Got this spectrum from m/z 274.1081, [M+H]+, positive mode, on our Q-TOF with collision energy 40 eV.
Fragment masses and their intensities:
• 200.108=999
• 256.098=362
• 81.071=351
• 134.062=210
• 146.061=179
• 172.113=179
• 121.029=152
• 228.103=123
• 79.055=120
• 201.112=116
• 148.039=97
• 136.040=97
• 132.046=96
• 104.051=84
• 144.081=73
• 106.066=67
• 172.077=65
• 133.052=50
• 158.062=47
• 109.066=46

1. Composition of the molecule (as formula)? C15H15NO4
2. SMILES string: O=C(O)c1cccc(N2C(=O)C3CCCCC3C2=O)c1
3. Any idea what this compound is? 3-(1,3-dioxo-octahydro-1H-isoindol-2-yl)benzoic acid
